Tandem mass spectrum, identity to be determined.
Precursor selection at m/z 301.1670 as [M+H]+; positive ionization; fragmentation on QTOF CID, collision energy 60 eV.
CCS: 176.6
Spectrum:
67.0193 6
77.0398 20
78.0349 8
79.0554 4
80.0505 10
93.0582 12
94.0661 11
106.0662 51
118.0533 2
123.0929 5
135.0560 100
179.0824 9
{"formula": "C16H20N4O2", "smiles": "C1(C)OC(C)Cc2c(C(=O)NCCc3cccnc3)n[nH]c21"}
